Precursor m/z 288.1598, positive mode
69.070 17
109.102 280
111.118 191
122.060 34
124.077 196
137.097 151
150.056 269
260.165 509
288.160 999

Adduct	[M+H]+
Candidate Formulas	C9H23ClFN5O2 (+0.3 ppm), C17H21NO3 (+1.3 ppm), C12H24F3NOS (-1.9 ppm), C15H23F2NS (+2.1 ppm), C11H23F2NO5 (-6.6 ppm); 16 CHNOPSFCl formulas within 10 ppm
Formula	C17H21NO3
Fragments	260.165 C16H22NO2+; 150.056 C8H8NO2+; 124.077 C7H10NO+; 111.118 C8H15+; 109.102 C8H13+
Smiles	COc1ccccc1N1C(=O)C2CCC(C)(C1=O)C2(C)C
Instrument	Bruker timsTOF Pro 2
Collision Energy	20 eV
Ccs	161.0
